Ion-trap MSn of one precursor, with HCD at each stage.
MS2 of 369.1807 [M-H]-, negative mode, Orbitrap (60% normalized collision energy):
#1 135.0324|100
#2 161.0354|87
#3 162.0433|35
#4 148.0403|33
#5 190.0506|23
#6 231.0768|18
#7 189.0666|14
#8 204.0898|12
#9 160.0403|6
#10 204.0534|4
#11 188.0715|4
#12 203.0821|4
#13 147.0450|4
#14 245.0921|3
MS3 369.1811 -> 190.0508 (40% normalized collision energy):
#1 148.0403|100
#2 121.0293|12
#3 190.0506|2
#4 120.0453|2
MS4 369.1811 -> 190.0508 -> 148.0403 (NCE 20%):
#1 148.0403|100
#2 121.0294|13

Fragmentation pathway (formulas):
C21H25N2O4- -(C11H17NO)-> C10H8NO3- -(C2H2O)-> C8H6NO2-
1. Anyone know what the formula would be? C21H26N2O4
2. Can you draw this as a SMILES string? Cc1ccccc1CC(C)(C)NCC(O)c1ccc(O)c2c1OCC(=O)N2
